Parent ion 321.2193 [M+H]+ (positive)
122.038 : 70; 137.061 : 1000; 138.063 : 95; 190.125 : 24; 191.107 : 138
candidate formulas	C13H26F2N6O (-5.0 ppm), C18H28N2O3 (+6.3 ppm), C12H29N6O2P (+9.6 ppm); 15 CHNOPSFCl formulas within 10 ppm
formula	C18H28N2O3
groups	methoxy, secondary amine, tertiary amine, benzene ring, morpholine
smiles	COc1ccc(CNCC2CN(C)CCO2)cc1OCC1CC1
instrument	Bruker timsTOF Pro 2
collision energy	40 eV
ccs	172.0
